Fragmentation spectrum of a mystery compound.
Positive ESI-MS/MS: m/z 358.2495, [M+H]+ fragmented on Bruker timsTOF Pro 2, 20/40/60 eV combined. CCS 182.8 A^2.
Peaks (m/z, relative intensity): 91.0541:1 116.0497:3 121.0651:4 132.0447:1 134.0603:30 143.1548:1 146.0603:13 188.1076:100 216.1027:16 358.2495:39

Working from [M+H]+: M = 358.2495 - 1.0073 = 357.2422 Da.
Mass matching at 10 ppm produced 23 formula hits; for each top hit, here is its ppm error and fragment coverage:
C12H33FN7O2P +1.4 ppm, 69%
C21H31N3O2 +1.7 ppm, 100%
C16H32ClN7 +4.1 ppm, 61%
Fragment-based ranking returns C21H31N3O2; error = +1.7 ppm, RDBE = 8.
Annotated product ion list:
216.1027 C13H14NO2+, loss of C8H18N2
188.1076 C12H14NO+, loss of C9H18N2O
146.0603 C9H8NO+, loss of C12H24N2O
134.0603 C8H8NO+, loss of C13H24N2O
121.0651 C8H9O+, loss of C13H23N3O
Here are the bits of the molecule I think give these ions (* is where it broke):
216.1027 *C(=O)C(C(C)C)N1Cc2ccccc2C1=O
188.1076 *C(C(C)C)N1Cc2ccccc2C1=O
146.0603 *C(*)N1Cc2ccccc2C1=O
134.0603 *N1Cc2ccccc2C1=O
Everything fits 2-[(2S)-1-[3-(diethylamino)pyrrolidin-1-yl]-3-methyl-1-oxobutan-2-yl]-2,3-dihydro-1H-isoindol-1-one, C21H31N3O2, SMILES CCN(CC)C1CCN(C(=O)C(C(C)C)N2Cc3ccccc3C2=O)C1.
